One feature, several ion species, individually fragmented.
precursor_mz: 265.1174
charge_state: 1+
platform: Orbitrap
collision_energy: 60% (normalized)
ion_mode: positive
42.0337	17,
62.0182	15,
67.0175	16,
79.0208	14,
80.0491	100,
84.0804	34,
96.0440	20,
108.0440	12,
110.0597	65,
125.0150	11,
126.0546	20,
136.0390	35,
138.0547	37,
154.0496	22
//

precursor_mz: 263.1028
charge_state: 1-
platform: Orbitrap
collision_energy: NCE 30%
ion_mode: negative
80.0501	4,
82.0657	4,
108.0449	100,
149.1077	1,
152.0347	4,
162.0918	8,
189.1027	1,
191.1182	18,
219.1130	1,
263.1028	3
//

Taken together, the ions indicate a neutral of 264.1101 from 265.1174 as [M+H]+, 264.1101 from 263.1028 as [M-H]-.
From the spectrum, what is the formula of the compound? C13H16N2O4
Q: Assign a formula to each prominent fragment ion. from the [M-H]- precursor, 191.1182 C11H15N2O-, 108.0449 C6H6NO-, 82.0657 C5H8N-, 80.0501 C5H6N-
Elucidated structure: C(=O)(c1ccn(C)c(=O)c1)N1CCCCC1C(=O)O
Any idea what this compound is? 1-(1-methyl-2-oxo-1,2-dihydropyridine-4-carbonyl)piperidine-2-carboxylic acid
